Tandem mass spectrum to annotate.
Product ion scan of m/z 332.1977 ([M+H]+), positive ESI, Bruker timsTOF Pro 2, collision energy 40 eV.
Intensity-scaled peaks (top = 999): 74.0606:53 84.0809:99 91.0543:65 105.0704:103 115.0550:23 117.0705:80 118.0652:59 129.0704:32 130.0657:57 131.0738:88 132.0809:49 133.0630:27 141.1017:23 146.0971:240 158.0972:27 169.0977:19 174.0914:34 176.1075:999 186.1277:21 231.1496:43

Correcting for [M+H]+, the parent compound comes out at 332.1977 - 1.0073 = 331.1904 Da.
Mass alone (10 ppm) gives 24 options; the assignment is C18H25N3O3, error +2.5 ppm, RDBE 8.
Product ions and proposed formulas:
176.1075 C11H14NO+, loss of C7H12N2O2
146.0971 C10H12N+, loss of C8H14N2O3
131.0738 C9H9N+, loss of C9H17N2O3
105.0704 C8H9+, loss of C10H17N3O3
84.0809 C5H10N+, loss of C13H16N2O3
Cleaved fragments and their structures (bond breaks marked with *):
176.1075 *CN1CCOC(c2ccccc2)C1
105.0704 *CC(*)c1ccccc1
Structure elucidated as O=C(CN1CCOC(c2ccccc2)C1)NC1CCCCNC1=O; its formula is C18H25N3O3.
